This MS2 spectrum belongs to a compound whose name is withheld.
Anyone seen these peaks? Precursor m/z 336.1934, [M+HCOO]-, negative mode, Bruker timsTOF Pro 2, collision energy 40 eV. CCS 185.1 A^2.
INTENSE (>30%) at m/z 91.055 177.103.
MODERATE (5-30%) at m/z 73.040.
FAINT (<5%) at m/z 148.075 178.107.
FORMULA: C16H25N3O2
SMILES: C(=O)(CNC(=O)NC(C)C(C)C)NCCc1ccccc1
